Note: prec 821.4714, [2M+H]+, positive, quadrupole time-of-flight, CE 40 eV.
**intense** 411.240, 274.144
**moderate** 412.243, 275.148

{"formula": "C23H30N4O3", "fragments": "411.240 C23H31N4O3+, 274.144 C16H20NO3+", "smiles": "CC1CCCC(C)N1C(=O)COc1ccc(C(=O)N2CCC(n3cccn3)C2)cc1"}
